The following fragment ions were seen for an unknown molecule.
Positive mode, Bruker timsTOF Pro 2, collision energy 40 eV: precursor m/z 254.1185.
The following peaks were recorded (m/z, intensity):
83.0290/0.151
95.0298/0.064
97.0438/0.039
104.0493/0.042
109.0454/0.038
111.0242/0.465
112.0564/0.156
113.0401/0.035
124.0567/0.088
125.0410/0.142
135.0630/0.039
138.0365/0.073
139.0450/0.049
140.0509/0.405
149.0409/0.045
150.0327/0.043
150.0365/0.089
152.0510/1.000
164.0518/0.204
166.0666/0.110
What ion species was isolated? [M+H]+
Neutral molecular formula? C13H16FNO3
Substructures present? amide, methoxy, benzene ring, aryl fluoride
Putative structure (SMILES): COCC(=O)Nc1ccc(F)cc1OCC1CC1
